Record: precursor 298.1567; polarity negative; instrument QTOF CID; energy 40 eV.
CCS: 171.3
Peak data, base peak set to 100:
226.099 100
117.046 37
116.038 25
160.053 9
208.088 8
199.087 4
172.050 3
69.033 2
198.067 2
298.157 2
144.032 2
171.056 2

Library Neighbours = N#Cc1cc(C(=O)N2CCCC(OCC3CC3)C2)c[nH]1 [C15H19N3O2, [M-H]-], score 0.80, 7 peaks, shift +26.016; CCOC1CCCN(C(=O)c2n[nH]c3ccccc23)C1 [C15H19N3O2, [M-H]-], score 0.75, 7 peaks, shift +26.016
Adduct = [M-H]-
Neutral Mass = 299.1634
Formula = C17H21N3O2
Name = 4-[3-(cyclopropylmethoxy)piperidine-1-carbonyl]-1H-1,3-benzodiazole
Smiles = O=C(c1cccc2[nH]cnc12)N1CCCC(OCC2CC2)C1
